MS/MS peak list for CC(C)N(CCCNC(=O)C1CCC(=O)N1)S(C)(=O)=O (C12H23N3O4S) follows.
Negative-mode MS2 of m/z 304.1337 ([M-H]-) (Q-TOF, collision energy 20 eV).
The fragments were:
major: 226.1568 [C11H20N3O2-]. moderate: 136.0439 [C4H10NO2S-] 262.0872 [C9H16N3O4S-] 304.1348 [C12H22N3O4S-].
CCS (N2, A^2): 170.9
